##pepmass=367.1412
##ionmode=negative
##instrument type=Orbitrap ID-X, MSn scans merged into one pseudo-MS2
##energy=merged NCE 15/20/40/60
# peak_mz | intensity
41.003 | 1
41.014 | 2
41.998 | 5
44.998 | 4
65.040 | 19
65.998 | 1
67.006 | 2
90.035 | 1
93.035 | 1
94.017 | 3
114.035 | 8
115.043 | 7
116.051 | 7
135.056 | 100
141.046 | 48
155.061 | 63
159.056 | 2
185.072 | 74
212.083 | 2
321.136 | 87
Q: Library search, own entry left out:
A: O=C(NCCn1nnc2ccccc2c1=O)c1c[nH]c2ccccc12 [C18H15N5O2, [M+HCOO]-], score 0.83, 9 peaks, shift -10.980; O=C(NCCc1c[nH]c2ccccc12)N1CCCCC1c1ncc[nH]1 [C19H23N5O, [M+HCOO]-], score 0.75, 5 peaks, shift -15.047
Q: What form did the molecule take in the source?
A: [M+HCOO]-
Q: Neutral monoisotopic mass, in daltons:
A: 322.1430
Q: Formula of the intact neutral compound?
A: C18H18N4O2
Q: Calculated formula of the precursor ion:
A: C19H19N4O4-
Q: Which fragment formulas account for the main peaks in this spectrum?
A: 321.136 C18H17N4O2-, 185.072 C11H9N2O-, 155.061 C10H7N2-, 141.046 C9H5N2-, 135.056 C7H7N2O-
Q: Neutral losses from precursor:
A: CH2O2 (formic acid from the adduct) to 321.136
Q: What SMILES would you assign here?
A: O=C(NCCn1cnc(C2CC2)cc1=O)c1ccc2cc[nH]c2c1
